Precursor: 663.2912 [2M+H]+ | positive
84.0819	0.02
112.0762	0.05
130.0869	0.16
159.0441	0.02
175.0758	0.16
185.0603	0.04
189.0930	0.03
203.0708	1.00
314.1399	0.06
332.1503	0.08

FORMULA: C18H21NO5
FRAGMENTS: 332.1503 C18H22NO5+; 314.1399 C18H20NO4+; 203.0708 C12H11O3+; 175.0758 C11H11O2+; 130.0869 C6H12NO2+
GROUPS: carboxylic acid; amide; benzene ring; piperidine
SMILES: C1(c2ccc3c(c2)OCCO3)CC1C(=O)N1CCCC(C(=O)O)C1
INSTRUMENT: Bruker timsTOF Pro 2
COLLISION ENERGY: 60 eV
CCS: 260.7
